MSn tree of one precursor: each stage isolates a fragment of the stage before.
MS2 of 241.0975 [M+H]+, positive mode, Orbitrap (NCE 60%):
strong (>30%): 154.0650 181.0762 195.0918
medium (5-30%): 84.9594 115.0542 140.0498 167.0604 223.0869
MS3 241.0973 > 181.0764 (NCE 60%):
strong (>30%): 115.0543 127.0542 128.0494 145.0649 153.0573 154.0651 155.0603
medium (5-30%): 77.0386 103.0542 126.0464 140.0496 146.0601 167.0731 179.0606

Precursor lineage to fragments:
C14H13N2O2+ -(C2H4O2)-> C12H9N2+
Q: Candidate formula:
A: C14H12N2O2
Q: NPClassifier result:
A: Alkaloids > Tryptophan alkaloids
Q: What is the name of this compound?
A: 3-(9H-pyrido(3,4-b)indol-1-yl)propanoic acid
Q: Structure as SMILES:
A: O=C(O)CCc1nccc2c1[nH]c1ccccc12
Q: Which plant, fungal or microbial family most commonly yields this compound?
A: Simaroubaceae
